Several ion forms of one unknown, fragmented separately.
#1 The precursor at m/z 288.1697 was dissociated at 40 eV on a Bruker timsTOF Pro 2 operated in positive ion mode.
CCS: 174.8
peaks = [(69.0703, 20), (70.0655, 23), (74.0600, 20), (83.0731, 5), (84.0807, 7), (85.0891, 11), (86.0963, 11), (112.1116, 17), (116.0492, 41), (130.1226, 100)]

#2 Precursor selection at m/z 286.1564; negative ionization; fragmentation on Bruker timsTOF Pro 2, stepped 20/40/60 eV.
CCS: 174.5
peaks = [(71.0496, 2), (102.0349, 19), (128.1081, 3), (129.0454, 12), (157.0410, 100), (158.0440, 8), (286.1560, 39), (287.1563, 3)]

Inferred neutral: 287.1624 from 288.1697 as [M+H]+, 287.1637 from 286.1564 as [M-H]-
What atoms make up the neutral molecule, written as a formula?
C16H21N3O2
Fragmentation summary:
from the [M+H]+ precursor, 130.1226 C7H16NO+; 116.0492 C8H6N+; 74.0600 C3H8NO+; 70.0655 C4H8N+; 69.0703 C5H9+
Best-matching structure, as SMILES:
CCC1(C)CN(C(=O)NCc2ccc(C#N)cc2)CCO1
